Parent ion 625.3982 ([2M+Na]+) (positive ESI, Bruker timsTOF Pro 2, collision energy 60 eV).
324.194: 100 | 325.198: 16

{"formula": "C19H27NO2", "fragments": "324.194 C19H27NNaO2+"}
